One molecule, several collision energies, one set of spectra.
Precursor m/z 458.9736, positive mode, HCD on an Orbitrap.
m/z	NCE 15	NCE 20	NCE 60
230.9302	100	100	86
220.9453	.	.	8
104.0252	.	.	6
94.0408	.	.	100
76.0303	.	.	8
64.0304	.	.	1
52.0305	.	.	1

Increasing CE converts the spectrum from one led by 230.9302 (C7H4IO+) to one led by 94.0408 (C6H6O+).
- Ionized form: [M+H]+
- Assign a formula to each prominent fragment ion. 230.9302 C7H4IO+, 94.0408 C6H6O+
- Molecular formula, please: C20H11IO5
- Resolved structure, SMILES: O=C(Oc1c(-c2ccco2)oc2ccccc2c1=O)c1ccccc1I
- Title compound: [2-(furan-2-yl)-4-oxochromen-3-yl] 2-iodobenzoate
